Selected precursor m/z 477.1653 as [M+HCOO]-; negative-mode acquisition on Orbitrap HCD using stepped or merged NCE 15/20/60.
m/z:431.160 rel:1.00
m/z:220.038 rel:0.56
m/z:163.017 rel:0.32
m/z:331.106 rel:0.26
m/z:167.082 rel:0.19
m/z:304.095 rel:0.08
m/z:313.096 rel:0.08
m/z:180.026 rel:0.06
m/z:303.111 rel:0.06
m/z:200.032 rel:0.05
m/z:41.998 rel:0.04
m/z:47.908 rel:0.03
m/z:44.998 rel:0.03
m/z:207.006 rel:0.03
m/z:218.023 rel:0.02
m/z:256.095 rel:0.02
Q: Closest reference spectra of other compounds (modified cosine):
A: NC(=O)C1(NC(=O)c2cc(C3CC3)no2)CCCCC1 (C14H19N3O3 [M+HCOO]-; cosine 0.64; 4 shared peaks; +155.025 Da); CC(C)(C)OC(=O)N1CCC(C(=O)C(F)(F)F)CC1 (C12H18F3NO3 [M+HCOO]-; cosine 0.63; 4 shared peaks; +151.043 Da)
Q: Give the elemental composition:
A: C20H24F4N2O4
Q: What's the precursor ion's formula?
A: C21H25F4N2O6-
Q: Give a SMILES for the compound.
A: CC(C)(C)OC(=O)N1CCC(C(=O)NCC(=O)c2ccc(F)c(C(F)(F)F)c2)CC1
